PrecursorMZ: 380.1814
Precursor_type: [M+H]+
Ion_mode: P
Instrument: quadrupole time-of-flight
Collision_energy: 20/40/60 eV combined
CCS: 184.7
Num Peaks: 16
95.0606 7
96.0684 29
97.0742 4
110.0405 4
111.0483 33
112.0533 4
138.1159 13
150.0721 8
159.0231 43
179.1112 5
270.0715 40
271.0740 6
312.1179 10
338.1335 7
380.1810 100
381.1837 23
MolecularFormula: C19H26FN3O2S. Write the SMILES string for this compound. Cc1nn(C(C)C)c(C)c1S(=O)(=O)N(c1ccccc1F)C1CCCC1.
